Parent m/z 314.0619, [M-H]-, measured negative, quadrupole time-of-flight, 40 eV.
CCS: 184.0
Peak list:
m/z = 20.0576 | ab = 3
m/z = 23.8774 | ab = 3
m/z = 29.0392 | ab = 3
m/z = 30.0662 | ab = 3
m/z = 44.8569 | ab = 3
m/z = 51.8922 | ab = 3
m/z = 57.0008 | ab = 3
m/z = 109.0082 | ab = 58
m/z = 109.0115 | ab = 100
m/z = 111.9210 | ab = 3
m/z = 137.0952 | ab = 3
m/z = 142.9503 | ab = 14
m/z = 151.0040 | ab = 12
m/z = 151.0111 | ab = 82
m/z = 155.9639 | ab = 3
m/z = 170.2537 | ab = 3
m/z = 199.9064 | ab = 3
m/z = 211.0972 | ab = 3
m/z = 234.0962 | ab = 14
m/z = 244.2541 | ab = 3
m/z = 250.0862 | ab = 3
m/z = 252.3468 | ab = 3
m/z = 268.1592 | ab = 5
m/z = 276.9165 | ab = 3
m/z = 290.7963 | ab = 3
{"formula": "C14H18ClNO3S", "groups": "carboxylic acid, amide, piperidine, thiophene, aryl chloride", "smiles": "CC1C(C(=O)O)CCCN1C(=O)CCc1cc(Cl)cs1", "name": "rac-(2R,3R)-1-[3-(4-chlorothiophen-2-yl)propanoyl]-2-methylpiperidine-3-carboxylic acid"}
